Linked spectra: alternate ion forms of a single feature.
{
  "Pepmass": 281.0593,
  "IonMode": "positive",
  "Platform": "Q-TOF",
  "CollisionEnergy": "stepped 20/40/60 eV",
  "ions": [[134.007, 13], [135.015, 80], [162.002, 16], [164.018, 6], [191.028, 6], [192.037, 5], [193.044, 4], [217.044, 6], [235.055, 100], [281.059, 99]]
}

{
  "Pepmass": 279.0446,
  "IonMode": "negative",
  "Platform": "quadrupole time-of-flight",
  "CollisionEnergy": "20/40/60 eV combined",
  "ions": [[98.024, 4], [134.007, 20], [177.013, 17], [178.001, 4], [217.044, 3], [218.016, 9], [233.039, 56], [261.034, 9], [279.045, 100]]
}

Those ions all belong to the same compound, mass 280.0520 from 281.0593 as [M+H]+; 280.0519 from 279.0446 as [M-H]-.
What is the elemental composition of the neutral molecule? C12H12N2O4S. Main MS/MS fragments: from the [M-H]- precursor, 261.034 C12H9N2O3S-, 233.039 C11H9N2O2S-, 218.016 C10H6N2O2S-, 177.013 C8H5N2OS-, 134.007 C7H4NS-. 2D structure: CC(O)(CNC(=O)c1cnc2ccsc2c1)C(=O)O. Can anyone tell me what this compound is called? 2-hydroxy-2-methyl-3-({thieno[3,2-b]pyridin-6-yl}formamido)propanoic acid.
